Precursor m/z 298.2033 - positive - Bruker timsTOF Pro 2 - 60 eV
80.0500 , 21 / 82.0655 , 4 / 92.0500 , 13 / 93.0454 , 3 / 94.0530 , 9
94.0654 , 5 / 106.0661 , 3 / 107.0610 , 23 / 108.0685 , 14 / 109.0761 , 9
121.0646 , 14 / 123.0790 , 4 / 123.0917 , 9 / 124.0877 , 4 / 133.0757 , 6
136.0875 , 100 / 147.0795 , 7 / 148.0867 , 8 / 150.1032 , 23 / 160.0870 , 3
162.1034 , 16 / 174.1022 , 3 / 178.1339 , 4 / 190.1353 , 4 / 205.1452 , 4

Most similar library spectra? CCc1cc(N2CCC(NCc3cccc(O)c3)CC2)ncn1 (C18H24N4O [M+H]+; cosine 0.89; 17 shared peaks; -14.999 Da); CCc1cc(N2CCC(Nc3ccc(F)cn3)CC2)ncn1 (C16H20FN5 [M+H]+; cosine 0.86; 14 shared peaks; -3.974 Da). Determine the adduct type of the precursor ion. [M+H]+. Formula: C17H23N5. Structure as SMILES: CCc1cc(N2CCC(NCc3cccnc3)CC2)ncn1. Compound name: 1-(6-ethylpyrimidin-4-yl)-N-[(pyridin-3-yl)methyl]piperidin-4-amine.
